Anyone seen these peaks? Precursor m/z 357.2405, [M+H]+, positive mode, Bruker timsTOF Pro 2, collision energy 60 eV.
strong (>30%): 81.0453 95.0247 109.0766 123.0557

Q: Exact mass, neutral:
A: 356.2325
Q: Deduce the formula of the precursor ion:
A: C19H29N6O+
Q: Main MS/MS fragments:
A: 123.0557 C6H7N2O+; 109.0766 C6H9N2+; 95.0247 C4H3N2O+; 81.0453 C4H5N2+
Q: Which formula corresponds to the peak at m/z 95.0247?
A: C4H3N2O+
Q: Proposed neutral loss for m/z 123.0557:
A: C13H22N4
Q: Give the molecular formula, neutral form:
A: C19H28N6O
Q: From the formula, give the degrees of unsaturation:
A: 9
Q: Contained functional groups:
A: amide, secondary amine, piperidine, imidazole, pyrazole
Q: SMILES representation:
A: O=C(c1cnn(CC)c1)N(Cc1nccn1CC)C1CC12CCNCC2
